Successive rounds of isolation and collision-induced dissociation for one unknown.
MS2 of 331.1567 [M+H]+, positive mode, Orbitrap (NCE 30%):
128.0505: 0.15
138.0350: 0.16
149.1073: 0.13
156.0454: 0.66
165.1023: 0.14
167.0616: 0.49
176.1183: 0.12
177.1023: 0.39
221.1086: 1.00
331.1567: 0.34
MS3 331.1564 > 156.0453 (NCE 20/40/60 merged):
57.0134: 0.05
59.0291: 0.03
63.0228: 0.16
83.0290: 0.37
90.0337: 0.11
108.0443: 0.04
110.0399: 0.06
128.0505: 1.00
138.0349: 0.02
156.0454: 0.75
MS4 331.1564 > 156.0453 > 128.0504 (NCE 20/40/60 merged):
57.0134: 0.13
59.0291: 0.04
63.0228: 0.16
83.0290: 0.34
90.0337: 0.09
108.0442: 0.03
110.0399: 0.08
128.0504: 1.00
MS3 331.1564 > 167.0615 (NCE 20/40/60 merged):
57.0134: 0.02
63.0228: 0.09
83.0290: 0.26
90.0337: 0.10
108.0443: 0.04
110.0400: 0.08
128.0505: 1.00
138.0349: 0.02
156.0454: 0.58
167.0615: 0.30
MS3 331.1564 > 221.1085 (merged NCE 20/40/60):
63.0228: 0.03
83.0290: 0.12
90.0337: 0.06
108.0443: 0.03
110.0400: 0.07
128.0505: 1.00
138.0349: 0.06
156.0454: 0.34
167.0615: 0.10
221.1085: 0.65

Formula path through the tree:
C17H20FN4O2+ -(C9H12N2O)-> C8H8FN2O+
C17H20FN4O2+ -(C5H6N2O)-> C12H14FN2O+
Question: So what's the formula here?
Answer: C17H19FN4O2
Question: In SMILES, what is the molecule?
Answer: Cc1ccc(OCC2CCN(C(=O)c3cc(C)c(F)cn3)C2)nn1
